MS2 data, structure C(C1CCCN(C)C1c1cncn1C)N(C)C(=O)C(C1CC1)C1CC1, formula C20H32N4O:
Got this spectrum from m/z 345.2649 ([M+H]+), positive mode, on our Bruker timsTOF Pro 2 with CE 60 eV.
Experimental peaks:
strong (>30%): 110.097 [C7H12N+]
medium (5-30%): 83.061 [C4H7N2+] 94.066 [C6H8N+] 108.081 [C7H10N+] 135.092 [C8H11N2+]
weak (<5%): 77.039 [C6H5+] 95.086 [C7H11+] 119.061 [C7H7N2+] 120.081 [C8H10N+] 121.077 [C7H9N2+] 149.108 [C9H13N2+]
Collision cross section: 185.0
